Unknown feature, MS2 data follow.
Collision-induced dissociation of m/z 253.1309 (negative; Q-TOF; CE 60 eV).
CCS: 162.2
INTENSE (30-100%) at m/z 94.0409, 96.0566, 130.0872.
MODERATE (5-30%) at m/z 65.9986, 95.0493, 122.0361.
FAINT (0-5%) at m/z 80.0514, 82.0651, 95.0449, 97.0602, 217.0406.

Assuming [M-H]-, subtracting the adduct gives 253.1309 + 1.0073 = 254.1382 Da for the neutral.
Candidate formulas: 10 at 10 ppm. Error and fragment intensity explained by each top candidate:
C11H18N4O3 +1.1 ppm, 98%
C9H20F2N4S +2.0 ppm, 51%
C9H23N2O4P -5.4 ppm, 91%
C9H15FN8 -8.6 ppm, 80%
Selected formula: C11H18N4O3 (error +1.1 ppm, RDBE 5).
Fragments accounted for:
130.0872 C6H12NO2-, loss of C5H5N3O
122.0361 C5H4N3O-, loss of C6H13NO2
96.0566 C4H6N3-, loss of C7H11NO3
95.0493 C6H7O-, loss of C5H10N4O2
94.0409 C4H4N3-, loss of C7H13NO3
82.0651 C5H8N-, loss of C6H9N3O3
65.9986 C3NO-, loss of C8H17N3O2
Here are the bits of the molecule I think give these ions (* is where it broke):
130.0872 *NC(CCCC)C(=O)O
122.0361 *C(=O)Cc1nc(C)n[nH]1
96.0566 *Cc1nc(C)n[nH]1
95.0493 *C(=O)C(*)CCCC
The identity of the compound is C(CCCC)(NC(=O)Cc1nc(C)n[nH]1)C(=O)O, formula C11H18N4O3.
